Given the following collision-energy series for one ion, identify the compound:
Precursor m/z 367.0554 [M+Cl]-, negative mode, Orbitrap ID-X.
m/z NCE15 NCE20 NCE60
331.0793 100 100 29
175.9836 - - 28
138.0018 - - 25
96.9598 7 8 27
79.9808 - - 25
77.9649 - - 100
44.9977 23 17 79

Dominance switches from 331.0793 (C13H19N2O4S2-) to 77.9649 (NO2S-) across the collision energy range.
{"fragments": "331.0793 C13H19N2O4S2-; 96.9598 HO4S-; 79.9808 H2NO2S-; 77.9649 NO2S-", "formula": "C13H20N2O4S2", "smiles": "Cc1cc(S(N)(=O)=O)sc1C(=O)N(C)CC1CCCOC1"}
